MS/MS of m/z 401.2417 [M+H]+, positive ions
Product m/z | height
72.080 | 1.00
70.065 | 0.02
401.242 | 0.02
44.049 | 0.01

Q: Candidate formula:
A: C19H28N8O2
Q: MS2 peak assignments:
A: 72.080 C4H10N+
Q: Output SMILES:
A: CCCCNc1nc(N)c2[nH]c(=O)n(Cc3ccc(OCCN(C)C)nc3)c2n1
Q: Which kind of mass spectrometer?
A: Orbitrap ID-X
Q: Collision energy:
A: NCE 15/20/60 merged
